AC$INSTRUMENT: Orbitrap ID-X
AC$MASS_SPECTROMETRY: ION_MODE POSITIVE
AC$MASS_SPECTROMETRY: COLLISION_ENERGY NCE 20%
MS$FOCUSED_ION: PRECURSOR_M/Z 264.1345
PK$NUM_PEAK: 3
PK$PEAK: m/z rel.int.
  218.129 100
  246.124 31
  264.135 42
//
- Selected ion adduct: [M+H]+
- Exact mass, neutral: 263.1270
- Possible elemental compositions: C13H17N3O3 (+0.9 ppm), C10H18FN3O4 (-3.5 ppm), C8H18ClN7O (+4.1 ppm); 5 CHNOPSFCl formulas within 5 ppm
- what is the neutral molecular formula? C13H17N3O3
- Which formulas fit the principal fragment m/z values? 246.124 C13H16N3O2+, 218.129 C12H16N3O+
- What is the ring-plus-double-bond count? 7
- Which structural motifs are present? carboxylic acid, amide, piperidine
- Can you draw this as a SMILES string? n1nc(C)ccc1C(=O)N1CCCC(C)(C(=O)O)C1
